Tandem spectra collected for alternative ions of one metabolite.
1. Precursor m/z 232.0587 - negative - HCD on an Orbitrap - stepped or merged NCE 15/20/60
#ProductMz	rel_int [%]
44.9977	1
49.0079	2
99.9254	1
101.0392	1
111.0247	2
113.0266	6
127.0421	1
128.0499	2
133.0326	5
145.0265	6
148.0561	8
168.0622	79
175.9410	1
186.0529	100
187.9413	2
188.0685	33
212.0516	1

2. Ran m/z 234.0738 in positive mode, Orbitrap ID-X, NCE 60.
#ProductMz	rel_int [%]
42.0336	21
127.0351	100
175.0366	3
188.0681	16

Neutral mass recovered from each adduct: 233.0660 from 232.0587 as [M-H]-, 233.0665 from 234.0738 as [M+H]+.
Formula: C10H10F3NO2
Fragments: from the [M-H]- precursor, 188.0685 C9H9F3N-, 186.0529 C9H7F3N-, 168.0622 C9H8F2N-, 148.0561 C9H7FN-, 145.0265 C7H4F3-
Smiles: C(NC)(C(=O)O)c1ccc(C(F)(F)F)cc1
